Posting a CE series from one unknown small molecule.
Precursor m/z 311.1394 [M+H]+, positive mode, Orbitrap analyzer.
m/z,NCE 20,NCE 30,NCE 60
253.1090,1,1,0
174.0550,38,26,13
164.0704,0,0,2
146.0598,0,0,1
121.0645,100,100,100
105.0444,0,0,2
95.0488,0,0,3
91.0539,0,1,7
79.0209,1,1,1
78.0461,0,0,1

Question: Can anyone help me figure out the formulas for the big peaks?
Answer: 174.0550 C10H8NO2+; 121.0645 C8H9O+
Question: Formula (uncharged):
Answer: C18H18N2O3
Question: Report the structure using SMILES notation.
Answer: O(C)c1ccc(CNC(=O)c2ccc3c(c2)CC(=O)N3C)cc1
Question: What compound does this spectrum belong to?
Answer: N-[(4-METHOXYPHENYL)METHYL]-1-METHYL-2-OXO-2,3-DIHYDRO-1H-INDOLE-5-CARBOXAMIDE
